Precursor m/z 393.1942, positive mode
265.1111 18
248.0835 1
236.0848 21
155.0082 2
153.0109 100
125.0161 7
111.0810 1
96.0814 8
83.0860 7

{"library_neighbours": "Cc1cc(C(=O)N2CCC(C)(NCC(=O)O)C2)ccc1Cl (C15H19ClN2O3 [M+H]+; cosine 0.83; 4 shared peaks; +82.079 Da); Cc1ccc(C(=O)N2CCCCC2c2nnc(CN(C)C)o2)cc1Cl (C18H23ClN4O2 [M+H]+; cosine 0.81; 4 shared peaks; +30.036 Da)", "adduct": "[M+H]+", "neutral_mass": "392.1867", "formula": "C21H29ClN2O3", "fragments": "265.1111 C14H18ClN2O+, 236.0848 C13H15ClNO+, 153.0109 C8H6ClO+, 96.0814 C6H10N+, 83.0860 C6H11+", "rdbe": "8", "smiles": "Cc1c(Cl)cccc1C(=O)NCC1(O)CCN(C(=O)C2CC(C)(C)C2)CC1", "name": "3-chloro-N-{[1-(3,3-dimethylcyclobutanecarbonyl)-4-hydroxypiperidin-4-yl]methyl}-2-methylbenzamide", "instrument": "Bruker timsTOF Pro 2", "collision_energy": "40 eV", "ccs": "205.3"}
